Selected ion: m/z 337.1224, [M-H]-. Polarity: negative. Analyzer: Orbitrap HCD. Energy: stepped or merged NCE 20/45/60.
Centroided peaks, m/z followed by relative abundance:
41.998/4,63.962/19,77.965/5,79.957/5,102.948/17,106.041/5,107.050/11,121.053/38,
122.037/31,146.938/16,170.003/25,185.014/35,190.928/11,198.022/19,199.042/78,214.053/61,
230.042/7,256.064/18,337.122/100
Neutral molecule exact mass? 338.1300. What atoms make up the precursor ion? C16H21N2O4S-. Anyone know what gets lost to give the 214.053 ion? C7H9NO. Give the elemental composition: C16H22N2O4S. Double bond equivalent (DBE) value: 7. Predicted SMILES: CCOc1ccc(S(=O)(=O)NCC(O)c2cccn2C)cc1C.
